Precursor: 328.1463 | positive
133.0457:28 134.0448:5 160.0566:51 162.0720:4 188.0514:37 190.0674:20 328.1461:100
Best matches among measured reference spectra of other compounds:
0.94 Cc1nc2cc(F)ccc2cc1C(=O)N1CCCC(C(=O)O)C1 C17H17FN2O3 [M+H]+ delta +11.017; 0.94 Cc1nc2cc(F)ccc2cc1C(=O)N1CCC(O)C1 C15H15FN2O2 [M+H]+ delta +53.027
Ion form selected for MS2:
[M+H]+
Molecular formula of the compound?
C18H18FN3O2
Which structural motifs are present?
amide; lactam; benzene ring; pyridine; pyrrolidine; aryl fluoride
2D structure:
Cc1nc2cc(F)ccc2cc1C(=O)N1CCC2(CNC(=O)C2)C1
Instrument:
Bruker timsTOF Pro 2
Energy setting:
20/40/60 eV combined
Collision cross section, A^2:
177.7
